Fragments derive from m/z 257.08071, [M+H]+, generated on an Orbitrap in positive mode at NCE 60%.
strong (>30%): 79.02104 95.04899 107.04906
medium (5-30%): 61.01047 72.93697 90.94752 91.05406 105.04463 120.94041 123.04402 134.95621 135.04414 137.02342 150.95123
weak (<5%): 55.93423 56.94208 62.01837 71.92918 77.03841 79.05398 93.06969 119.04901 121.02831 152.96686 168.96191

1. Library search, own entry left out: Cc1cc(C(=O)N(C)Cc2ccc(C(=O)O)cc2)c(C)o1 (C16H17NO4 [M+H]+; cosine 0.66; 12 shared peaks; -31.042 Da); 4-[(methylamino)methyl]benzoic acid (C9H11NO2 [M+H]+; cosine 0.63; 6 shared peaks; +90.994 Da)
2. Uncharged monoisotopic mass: 256.0736
3. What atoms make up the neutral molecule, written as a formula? C15H12O4
4. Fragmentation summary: 123.04402 C7H7O2+, 107.04906 C7H7O+, 95.04899 C6H7O+
5. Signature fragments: 91.05406 = benzyl/tropylium; 77.03841 = phenyl
6. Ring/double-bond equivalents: 10
7. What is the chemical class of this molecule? Isoflavonoids / Isoflavans
8. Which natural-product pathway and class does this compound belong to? Shikimates and Phenylpropanoids / Isoflavonoids
9. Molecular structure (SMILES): O=C1c2ccc(O)cc2OCC1c1ccc(O)cc1
10. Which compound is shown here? dihydrodaidzein
11. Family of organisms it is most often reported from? Fabaceae
